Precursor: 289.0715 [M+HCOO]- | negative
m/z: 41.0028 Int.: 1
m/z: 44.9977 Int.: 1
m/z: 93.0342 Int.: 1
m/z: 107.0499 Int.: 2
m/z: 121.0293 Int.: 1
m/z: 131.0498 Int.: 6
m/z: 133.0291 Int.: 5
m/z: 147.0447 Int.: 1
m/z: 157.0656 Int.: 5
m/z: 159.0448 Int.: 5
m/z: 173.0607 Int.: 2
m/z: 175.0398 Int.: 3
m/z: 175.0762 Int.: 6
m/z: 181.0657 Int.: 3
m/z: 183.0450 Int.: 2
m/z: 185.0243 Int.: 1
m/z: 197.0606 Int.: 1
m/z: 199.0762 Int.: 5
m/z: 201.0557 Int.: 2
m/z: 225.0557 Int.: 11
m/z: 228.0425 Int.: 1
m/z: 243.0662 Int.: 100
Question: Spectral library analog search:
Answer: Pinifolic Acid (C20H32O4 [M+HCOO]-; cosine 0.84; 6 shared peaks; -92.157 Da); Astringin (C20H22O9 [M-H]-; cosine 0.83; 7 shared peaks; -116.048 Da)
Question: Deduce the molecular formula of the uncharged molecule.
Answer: C14H12O4
Question: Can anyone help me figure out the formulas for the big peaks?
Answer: 243.0662 C14H11O4-, 225.0557 C14H9O3-, 133.0291 C8H5O2-
Question: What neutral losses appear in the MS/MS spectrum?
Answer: CH2O2 (formic acid from the adduct) to 243.0662
Question: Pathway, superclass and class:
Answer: Shikimates and Phenylpropanoids > Stilbenoids > Monomeric stilbenes
Question: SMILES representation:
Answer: Oc1cc(O)cc(C=Cc2c(O)cccc2O)c1
Question: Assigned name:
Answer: Gnetol
Question: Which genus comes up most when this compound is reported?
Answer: Gnetum
Question: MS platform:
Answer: Orbitrap ID-X
Question: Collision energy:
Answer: merged NCE 15/20/60
